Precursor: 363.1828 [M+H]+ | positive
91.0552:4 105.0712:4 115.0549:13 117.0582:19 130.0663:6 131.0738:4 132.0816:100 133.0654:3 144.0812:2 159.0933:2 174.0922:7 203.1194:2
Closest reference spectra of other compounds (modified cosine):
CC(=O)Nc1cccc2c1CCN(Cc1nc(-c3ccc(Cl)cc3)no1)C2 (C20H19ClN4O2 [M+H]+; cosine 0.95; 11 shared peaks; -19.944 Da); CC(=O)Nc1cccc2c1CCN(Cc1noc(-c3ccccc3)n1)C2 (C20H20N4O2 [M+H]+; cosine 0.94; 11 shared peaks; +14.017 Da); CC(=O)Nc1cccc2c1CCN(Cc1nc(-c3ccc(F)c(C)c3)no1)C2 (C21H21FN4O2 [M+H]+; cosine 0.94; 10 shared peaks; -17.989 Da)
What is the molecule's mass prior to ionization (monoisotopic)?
362.1743
Formula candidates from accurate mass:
C12H29Cl2FN6O (-2.4 ppm), C21H22N4O2 (+3.4 ppm), C15H30ClF3N2S (-4.2 ppm); 62 CHNOPSFCl formulas within 10 ppm
Formula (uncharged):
C21H22N4O2
Identify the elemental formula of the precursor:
C21H23N4O2+
Identify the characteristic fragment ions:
91.0552 = benzyl/tropylium
Functional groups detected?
amide; tertiary amine; benzene ring
Identified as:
N-(2-{[5-(2-methylphenyl)-1,2,4-oxadiazol-3-yl]methyl}-1,2,3,4-tetrahydroisoquinolin-5-yl)acetamide
Structure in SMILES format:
CC(=O)Nc1cccc2c1CCN(Cc1noc(-c3ccccc3C)n1)C2
Instrument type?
Bruker timsTOF Pro 2
Which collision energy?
60 eV
CCS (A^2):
193.2
